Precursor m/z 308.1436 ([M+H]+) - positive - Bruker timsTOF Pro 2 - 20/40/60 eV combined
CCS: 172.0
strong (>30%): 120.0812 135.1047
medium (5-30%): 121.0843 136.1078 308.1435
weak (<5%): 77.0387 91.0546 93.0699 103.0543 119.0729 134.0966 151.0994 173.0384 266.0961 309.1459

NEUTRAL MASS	307.1354
CANDIDATE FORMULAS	C10H16F3N7O (-1.7 ppm), C15H21N3O2S (+2.9 ppm), C14H26ClNO2S (-3.1 ppm), C12H25N3O2S2 (-8.1 ppm); 31 CHNOPSFCl formulas within 10 ppm
FORMULA	C15H21N3O2S
RDBE	7
NAME	N-(2-ethyl-6-methylphenyl)-1-(propan-2-yl)-1H-imidazole-4-sulfonamide
SMILES	CCc1cccc(C)c1NS(=O)(=O)c1cn(C(C)C)cn1
